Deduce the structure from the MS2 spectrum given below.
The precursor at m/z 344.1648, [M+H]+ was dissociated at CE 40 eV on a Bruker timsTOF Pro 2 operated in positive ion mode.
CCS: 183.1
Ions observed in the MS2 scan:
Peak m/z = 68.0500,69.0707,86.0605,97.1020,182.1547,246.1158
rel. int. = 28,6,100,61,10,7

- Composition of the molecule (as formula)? C15H25N3O4S
- Give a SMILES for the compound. N1(S(=O)(=O)CC2CCCCC2)CC(O)CC1c1nc(CC)no1
